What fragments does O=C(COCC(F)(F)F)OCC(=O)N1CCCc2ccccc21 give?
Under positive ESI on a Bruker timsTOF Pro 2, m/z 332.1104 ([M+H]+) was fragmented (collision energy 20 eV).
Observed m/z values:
1) (204.1025, 100%) "C12H14NO2+"
2) (174.0920, 83%)
3) (332.1108, 78%) "C15H17F3NO4+"
4) (146.0604, 52%) "C9H8NO+"
5) (134.0969, 48%) "C9H12N+"
6) (146.0970, 29%) "C10H12N+"
7) (113.0214, 29%) "C3H4F3O+"
8) (118.0655, 28%) "C8H8N+"
